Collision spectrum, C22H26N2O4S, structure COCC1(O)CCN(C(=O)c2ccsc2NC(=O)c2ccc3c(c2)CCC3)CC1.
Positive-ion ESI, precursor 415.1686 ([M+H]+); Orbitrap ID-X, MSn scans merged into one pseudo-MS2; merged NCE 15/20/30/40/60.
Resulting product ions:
strong (>30%): 96.0807 [C6H10N+] 128.1069 [C7H14NO+] 145.0646 [C10H9O+] 146.1174 [C7H16NO2+] 270.0585 [C15H12NO2S+]
medium (5-30%): 41.0386 [C3H5+] 42.0339 [C2H4N+] 65.0385 [C5H5+] 67.0542 [C5H7+] 68.0494 [C4H6N+] 69.0699 [C5H9+] 79.0542 [C6H7+] 80.0494 [C5H6N+] 81.0573 [C5H7N+] 91.0542 [C7H7+] 99.0805 [C6H11O+] 115.0542 [C9H7+] 135.0803 145.0758
weak (<5%): 45.0335 [C2H5O+]
